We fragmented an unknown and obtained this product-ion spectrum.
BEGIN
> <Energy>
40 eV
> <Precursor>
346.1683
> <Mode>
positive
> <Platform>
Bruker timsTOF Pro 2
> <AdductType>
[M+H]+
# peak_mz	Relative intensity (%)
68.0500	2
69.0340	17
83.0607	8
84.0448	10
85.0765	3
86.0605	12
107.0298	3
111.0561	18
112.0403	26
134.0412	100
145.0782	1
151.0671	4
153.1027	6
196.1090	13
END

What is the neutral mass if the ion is [M+H]+? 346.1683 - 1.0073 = 345.1610 Da.
49 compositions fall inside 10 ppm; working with C17H20FN5O2 (+2.7 ppm; RDBE 10).
Candidate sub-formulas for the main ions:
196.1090 C9H14N3O2+, loss of C8H7FN2
153.1027 C8H13N2O+, loss of C9H8FN3O
151.0671 C8H8FN2+, loss of C9H13N3O2
134.0412 C8H5FN+, loss of C9H16N4O2
86.0605 C4H8NO+, loss of C13H13FN4O
84.0448 C4H6NO+, loss of C13H15FN4O
83.0607 C4H7N2+, loss of C13H14FN3O2
69.0340 C4H5O+, loss of C13H16FN5O
Annotation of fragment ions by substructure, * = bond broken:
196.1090 *C(=O)NCCCc1nc(C(C)C)no1
153.1027 *CCCc1nc(C(C)C)no1
151.0671 *NCc1ccc(C#N)cc1F
134.0412 *Cc1ccc(C#N)cc1F
Everything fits c1(CNC(=O)NCCCc2nc(C(C)C)no2)ccc(C#N)cc1F, a C17H20FN5O2 molecule.
